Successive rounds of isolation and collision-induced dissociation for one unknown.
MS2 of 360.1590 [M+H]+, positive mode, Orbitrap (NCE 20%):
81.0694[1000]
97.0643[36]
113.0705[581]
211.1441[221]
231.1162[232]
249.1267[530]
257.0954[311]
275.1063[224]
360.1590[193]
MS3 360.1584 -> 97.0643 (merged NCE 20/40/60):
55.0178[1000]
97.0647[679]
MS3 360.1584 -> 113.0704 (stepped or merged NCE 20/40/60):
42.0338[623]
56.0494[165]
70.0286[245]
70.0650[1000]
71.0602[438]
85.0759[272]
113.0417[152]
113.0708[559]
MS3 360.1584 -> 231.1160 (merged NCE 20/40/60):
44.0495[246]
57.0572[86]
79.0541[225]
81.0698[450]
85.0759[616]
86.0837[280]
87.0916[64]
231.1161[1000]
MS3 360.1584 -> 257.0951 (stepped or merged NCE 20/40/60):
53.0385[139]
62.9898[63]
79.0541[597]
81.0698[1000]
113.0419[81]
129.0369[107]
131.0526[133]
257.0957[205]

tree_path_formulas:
C15H26N3O5S+ -(C9H17N3O4S)-> C6H9O+
C15H26N3O5S+ -(C10H17NO4S)-> C5H9N2O+
C15H26N3O5S+ -(C5H7NO3)-> C10H19N2O2S+
C15H26N3O5S+ -(C4H9NO2)-> C11H17N2O3S+
Provide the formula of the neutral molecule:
C15H25N3O5S
Q: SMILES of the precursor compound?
O=C(NC1CC1)C(=O)N1CCN(S(=O)(=O)CC2CCCCO2)CC1
